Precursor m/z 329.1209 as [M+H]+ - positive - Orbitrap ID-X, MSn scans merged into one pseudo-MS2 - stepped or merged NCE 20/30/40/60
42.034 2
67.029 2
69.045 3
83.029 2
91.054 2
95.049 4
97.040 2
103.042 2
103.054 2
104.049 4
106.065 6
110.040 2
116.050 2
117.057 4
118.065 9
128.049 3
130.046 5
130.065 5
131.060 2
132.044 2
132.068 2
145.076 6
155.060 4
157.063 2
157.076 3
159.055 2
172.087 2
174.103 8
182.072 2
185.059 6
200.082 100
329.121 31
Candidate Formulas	C17H14F2N4O (+0.2 ppm), C9H16ClF3N8 (-0.7 ppm), C11H16N6O6 (+1.5 ppm), C11H24N2O5S2 (+2.9 ppm), C20H13FN4 (+3.7 ppm); 32 CHNOPSFCl formulas within 5 ppm
Formula	C17H14F2N4O
Precursor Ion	C17H15F2N4O+
Fragments	200.082 C11H10N3O+; 185.059 C10H7N3O+; 174.103 C10H12N3+; 145.076 C9H9N2+; 130.046 C6H6F2N+
Smiles	Cn1ncc(NC(=O)Nc2ccc(F)cc2F)c1-c1ccccc1
